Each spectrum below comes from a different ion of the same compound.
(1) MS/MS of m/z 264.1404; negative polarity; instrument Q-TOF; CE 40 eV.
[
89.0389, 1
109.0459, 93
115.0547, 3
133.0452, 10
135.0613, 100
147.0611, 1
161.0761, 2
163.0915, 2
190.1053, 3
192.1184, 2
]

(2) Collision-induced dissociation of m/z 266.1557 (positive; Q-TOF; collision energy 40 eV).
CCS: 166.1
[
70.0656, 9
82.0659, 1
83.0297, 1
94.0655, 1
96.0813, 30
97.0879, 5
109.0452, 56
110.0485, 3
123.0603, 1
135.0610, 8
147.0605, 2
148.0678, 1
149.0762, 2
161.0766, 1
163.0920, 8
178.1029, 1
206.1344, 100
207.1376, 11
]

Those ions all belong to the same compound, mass 265.1477 from 264.1404 as [M-H]-, 265.1484 from 266.1557 as [M+H]+.
Formula: C15H20FNO2
Fragments: from the [M+H]+ precursor, 206.1344 C13H17FN+, 163.0920 C11H12F+, 109.0452 C7H6F+, 96.0813 C6H10N+, 70.0656 C4H8N+
Smiles: O=C(O)CCN1CCC(Cc2cccc(F)c2)CC1
